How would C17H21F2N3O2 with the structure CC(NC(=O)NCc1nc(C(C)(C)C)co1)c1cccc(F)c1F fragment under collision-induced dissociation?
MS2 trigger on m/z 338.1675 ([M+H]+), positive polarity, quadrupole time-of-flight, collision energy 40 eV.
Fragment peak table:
138.0917 100 "C8H12NO+"; 110.0969 71 "C7H12N+"; 141.0514 40 "C8H7F2+"; 155.1182 11 "C8H15N2O+"; 126.0920 9 "C7H12NO+";
121.0453 4 "C8H6F+"; 101.0393 4; 127.0355 3 "C7H5F2+"; 181.0978 2 "C9H13N2O2+"
